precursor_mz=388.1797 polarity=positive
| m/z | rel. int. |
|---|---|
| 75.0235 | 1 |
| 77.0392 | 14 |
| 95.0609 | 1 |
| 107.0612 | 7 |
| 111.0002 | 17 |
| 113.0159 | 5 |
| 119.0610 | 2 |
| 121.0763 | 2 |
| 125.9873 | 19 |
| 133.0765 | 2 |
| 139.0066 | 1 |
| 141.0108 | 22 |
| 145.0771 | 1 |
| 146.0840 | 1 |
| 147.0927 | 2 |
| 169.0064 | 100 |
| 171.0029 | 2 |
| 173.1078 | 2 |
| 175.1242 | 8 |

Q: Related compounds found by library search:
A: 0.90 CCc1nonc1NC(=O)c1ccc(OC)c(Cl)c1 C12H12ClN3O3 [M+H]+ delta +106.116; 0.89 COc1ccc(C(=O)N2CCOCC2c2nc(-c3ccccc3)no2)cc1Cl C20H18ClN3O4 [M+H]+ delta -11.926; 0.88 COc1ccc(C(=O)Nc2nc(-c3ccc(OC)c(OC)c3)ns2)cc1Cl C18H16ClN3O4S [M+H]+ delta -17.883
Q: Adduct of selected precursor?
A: [M+H]+
Q: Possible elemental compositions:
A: C14H26ClN9S (+1.0 ppm), C21H26ClN3O2 (+2.8 ppm), C19H25ClF3N3 (+9.1 ppm); 79 CHNOPSFCl formulas within 10 ppm
Q: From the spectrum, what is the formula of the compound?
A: C21H26ClN3O2
Q: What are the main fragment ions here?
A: 169.0064 C8H6ClO2+, 141.0108 C7H6ClO+, 111.0002 C6H4Cl+
Q: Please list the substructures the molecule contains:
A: amide, methoxy, benzene ring, pyridine, piperidine, aryl chloride
Q: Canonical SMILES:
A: CCN(CC1CCN(c2ccccn2)CC1)C(=O)c1ccc(OC)c(Cl)c1
Q: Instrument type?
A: Bruker timsTOF Pro 2
Q: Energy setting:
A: 60 eV
Q: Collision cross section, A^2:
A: 196.4
